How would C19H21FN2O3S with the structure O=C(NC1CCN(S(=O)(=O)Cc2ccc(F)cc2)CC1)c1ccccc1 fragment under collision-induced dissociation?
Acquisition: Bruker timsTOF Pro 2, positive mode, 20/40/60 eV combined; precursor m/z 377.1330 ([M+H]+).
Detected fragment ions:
82.065 <5%>, 83.029 <5%>, 105.034 <3%>, 109.045 <100%>, 192.118 <3%>, 313.171 <24%>
